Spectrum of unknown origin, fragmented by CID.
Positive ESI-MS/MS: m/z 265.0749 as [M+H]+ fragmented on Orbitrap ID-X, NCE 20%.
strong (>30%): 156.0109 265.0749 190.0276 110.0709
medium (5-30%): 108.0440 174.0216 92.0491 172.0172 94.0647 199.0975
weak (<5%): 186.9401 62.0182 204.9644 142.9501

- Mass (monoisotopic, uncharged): 264.0681
- Calculated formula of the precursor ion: C11H13N4O2S+
- Interpreted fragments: 172.0172 C5H6N3O2S+, 156.0109 C6H6NO2S+, 110.0709 C5H8N3+, 94.0647 C6H8N+, 92.0491 C6H6N+
- What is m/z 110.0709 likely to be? C5H8N3+
- What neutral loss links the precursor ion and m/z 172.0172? C6H7N
- Give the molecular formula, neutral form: C11H12N4O2S
- Unsaturation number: 8
- Class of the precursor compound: Benzenoids > Benzene and substituted derivatives > Benzenesulfonamides
- Which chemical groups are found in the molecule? aniline nitrogen; sulfonamide; benzene ring; pyrimidine
- Which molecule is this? sulfamerazine
- SMILES: c1cc(N)ccc1S(=O)(=O)Nc1nccc(C)n1
